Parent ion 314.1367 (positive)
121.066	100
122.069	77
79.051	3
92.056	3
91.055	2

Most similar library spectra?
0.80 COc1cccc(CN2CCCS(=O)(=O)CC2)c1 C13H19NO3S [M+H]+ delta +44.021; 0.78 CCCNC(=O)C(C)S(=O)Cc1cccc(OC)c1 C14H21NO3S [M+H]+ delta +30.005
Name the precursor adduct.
[M+Na]+
Molecular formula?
C16H21NO4
Q: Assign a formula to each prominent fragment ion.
121.066 C8H9O+
What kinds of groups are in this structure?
carboxylic acid, amide, furan
Proposed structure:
O=C(O)c1occc1CNC(=O)C1CC1C1CCCCC1
Instrument:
Bruker timsTOF Pro 2
CE:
40 eV
CCS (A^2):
184.5
